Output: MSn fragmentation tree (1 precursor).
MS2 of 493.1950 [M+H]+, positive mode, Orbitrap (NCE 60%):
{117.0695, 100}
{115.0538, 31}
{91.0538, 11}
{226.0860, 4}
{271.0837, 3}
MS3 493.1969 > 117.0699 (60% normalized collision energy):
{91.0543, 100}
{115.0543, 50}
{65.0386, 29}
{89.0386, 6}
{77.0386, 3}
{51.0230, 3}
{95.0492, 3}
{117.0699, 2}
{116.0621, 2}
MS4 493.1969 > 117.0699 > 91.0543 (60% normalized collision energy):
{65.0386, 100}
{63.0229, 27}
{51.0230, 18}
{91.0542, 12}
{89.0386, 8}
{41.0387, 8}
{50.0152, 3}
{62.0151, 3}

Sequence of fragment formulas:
C27H29N2O7+ -(C18H20N2O7)-> C9H9+ -(C2H2)-> C7H7+
FORMULA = C27H28N2O7
SMILES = COCCOC(=O)C1=C(C)NC(C)=C(C(=O)OCC=Cc2ccccc2)C1c1cccc([N+](=O)[O-])c1
NAME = cilnidipine
